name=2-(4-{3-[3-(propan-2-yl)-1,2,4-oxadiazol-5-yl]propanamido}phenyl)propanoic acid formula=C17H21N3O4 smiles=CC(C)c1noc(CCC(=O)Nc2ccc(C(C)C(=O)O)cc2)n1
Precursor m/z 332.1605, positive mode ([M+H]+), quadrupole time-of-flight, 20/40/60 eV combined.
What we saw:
77.0389 3, 100.0401 3, 103.0546 5, 108.0448 4, 120.0812 17, 125.0353 100, 156.0815 2, 166.0871 16, 167.0827 52, 174.0919 3, 198.1036 3, 202.0874 29, 226.0982 3, 248.0926 11, 286.1556 3, 314.1511 10, 332.1618 26
CCS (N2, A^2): 188.3
